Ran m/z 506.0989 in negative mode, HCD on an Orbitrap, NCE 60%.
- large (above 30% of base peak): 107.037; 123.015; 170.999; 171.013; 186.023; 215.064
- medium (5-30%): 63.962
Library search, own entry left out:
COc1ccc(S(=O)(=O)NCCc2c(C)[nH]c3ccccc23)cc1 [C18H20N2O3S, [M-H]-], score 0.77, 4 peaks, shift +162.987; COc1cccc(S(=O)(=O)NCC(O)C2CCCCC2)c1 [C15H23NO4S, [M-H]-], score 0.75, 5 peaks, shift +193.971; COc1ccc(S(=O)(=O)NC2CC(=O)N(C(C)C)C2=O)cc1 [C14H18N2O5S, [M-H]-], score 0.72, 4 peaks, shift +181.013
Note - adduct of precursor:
[M+Cl]-
Elemental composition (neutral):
C23H25N3O4S2
Which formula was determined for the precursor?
C23H25ClN3O4S2-
Tentative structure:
COc1ccc(S(=O)(=O)NCCCC(=O)Nc2ccc(Sc3ccc(N)cc3)cc2)cc1
Q: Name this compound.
BI-6C9
